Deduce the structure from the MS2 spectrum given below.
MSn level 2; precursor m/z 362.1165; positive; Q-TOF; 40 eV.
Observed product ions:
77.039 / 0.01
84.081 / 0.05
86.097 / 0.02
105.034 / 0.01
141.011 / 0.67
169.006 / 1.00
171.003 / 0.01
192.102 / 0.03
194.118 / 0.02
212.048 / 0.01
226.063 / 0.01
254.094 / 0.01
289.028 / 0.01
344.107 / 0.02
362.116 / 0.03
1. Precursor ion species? [M+H]+
2. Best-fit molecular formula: C19H20ClNO4
3. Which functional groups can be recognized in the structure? carboxylic acid; tertiary amine; benzene ring; aryl chloride
4. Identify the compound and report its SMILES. c1cc(CN(CC)CC2COc3ccccc3O2)cc(Cl)c1C(=O)O
